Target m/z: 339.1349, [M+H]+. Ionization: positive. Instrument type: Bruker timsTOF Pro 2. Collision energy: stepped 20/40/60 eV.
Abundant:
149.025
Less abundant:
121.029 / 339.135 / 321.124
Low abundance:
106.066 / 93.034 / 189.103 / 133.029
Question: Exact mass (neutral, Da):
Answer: 338.1267
Question: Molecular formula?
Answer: C19H18N2O4
Question: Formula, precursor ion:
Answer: C19H19N2O4+
Question: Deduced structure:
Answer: CN(C(=O)c1cccc(C(=O)O)c1)C1CCN(c2ccccc2)C1=O
